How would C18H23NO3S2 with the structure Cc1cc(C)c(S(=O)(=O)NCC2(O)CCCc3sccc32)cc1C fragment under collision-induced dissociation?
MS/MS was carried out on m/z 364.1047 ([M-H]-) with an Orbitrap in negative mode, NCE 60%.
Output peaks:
dominant: 63.9617 / 183.0470 / 198.0579
intermediate: 64.9695 / 78.9726 / 79.9804 / 119.0856 / 134.0964
minor: 61.9699 / 135.0805 / 151.0210
